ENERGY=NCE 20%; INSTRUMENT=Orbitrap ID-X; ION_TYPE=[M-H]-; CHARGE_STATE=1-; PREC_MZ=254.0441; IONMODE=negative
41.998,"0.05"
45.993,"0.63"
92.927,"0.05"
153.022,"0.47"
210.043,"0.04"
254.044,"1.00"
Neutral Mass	255.0523
Formula	C9H10ClN5O2
Smiles	[O-][N+](=O)NC1=NCCN1Cc1ccc(Cl)nc1
Name	Imidacloprid
